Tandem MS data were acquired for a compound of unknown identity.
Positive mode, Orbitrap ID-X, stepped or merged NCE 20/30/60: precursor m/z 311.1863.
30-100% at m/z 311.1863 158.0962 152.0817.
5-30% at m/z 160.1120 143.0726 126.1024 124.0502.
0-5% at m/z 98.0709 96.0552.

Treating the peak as [M+H]+ leaves a neutral of 311.1863 - 1.0073 = 310.1790 Da.
For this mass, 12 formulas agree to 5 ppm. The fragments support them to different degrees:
C18H22N4O -1.1 ppm, 100%
C10H24ClFN8 -2.0 ppm, 82%
C11H19FN10 +3.9 ppm, 43%
C15H23FN4O2 -4.8 ppm, 100%
Candidate C18H22N4O preferred (-1.1 ppm, RDBE 10); candidates such as C15H23FN4O2 achieve the same coverage only with more heteroatom kinds.
Product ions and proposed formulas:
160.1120 C11H14N+, loss of C7H9N3O
158.0962 C11H12N+, loss of C7H11N3O
152.0817 C7H10N3O+, loss of C11H13N
143.0726 C10H9N+, loss of C8H14N3O
124.0502 C5H6N3O+, loss of C13H17N
Pieces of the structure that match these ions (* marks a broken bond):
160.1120 *C(C)c1cn(C)c2ccccc12
158.0962 *C(C)c1cn(C)c2ccccc12
152.0817 *C(=O)Nc1cc(CC)nn1C
124.0502 *C(=O)Nc1cc(*)nn1C
Correct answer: CCc1cc(NC(=O)C(C)c2cn(C)c3ccccc23)n(C)n1 with formula C18H22N4O
